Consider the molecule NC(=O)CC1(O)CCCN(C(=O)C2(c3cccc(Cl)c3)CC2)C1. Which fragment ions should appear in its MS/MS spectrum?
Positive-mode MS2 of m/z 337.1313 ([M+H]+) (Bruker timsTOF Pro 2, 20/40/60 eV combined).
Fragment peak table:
>30%:
115.0547 [C9H7+],116.0624 [C9H8+],151.0315 [C9H8Cl+]
5-30%:
141.1029 [C7H13N2O+],179.0263 [C10H8ClO+],319.1216 [C17H20ClN2O2+],337.1322 [C17H22ClN2O3+]
CCS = 175.2
